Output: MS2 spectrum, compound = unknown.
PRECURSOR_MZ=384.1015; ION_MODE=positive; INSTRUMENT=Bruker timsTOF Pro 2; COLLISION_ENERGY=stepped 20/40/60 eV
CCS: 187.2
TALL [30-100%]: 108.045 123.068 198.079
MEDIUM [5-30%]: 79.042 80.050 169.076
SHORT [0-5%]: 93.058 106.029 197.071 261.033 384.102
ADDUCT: [M+H]+
FORMULA: C19H17N3O4S
SMILES: N(c1ccccc1OC)S(=O)(=O)c1ccc(NC(=O)c2ccncc2)cc1
